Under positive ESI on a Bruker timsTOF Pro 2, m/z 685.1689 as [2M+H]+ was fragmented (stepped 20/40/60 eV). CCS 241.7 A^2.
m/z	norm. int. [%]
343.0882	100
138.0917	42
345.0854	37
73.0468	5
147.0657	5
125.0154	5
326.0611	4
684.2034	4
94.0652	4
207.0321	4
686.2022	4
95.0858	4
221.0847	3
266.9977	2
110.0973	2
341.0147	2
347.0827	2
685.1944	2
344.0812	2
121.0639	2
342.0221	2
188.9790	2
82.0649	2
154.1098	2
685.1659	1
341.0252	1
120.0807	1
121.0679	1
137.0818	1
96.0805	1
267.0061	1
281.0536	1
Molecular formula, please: C15H19ClN2O3S
Major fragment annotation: 326.0611 C15H17ClNO3S+; 138.0917 C8H12NO+; 125.0154 C7H6Cl+; 95.0858 C7H11+; 94.0652 C6H8N+
Putative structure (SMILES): Cc1c(Cl)cccc1S(=O)(=O)NC1CCC(=O)NC12CCC2
